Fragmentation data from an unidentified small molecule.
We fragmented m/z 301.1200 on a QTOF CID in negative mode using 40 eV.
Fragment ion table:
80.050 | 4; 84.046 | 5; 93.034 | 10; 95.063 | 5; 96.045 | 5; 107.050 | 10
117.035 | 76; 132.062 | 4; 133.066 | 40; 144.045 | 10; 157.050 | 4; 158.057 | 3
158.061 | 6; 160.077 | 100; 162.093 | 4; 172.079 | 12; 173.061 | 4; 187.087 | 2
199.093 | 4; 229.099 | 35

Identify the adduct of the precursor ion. [M-H]-
Neutral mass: 302.1267
Formula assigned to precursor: C16H17N2O4-
Key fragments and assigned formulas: 229.099 C13H13N2O2-; 172.079 C11H10NO-; 160.077 C10H10NO-; 158.061 C10H8NO-; 144.045 C9H6NO-; 133.066 C9H9O-; 117.035 C8H5O-; 93.034 C6H5O-
Lost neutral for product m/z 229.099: C3H4O2
Identify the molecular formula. C16H18N2O4
What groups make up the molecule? carboxylic acid; amide; secondary amine; benzene ring; pyrrolidine; furan
Structure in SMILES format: c12ccccc1oc(CN(C)C(=O)C1CCC(C(=O)O)N1)c2
